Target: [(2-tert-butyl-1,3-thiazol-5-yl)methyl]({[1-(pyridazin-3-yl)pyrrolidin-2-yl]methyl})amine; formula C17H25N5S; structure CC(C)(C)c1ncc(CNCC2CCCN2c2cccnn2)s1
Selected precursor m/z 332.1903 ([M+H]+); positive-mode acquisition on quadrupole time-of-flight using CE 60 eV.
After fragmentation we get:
77.0392 23
91.0549 20
93.0705 17
96.0813 29 C6H10N+
97.0112 16
106.0655 17
120.0560 53 C6H6N3+
120.0814 54
134.0715 21 C7H8N3+
137.0423 100 C8H9S+
139.0452 32 C7H9NS+
162.1029 82 C9H12N3+
Ion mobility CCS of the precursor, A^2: 180.0
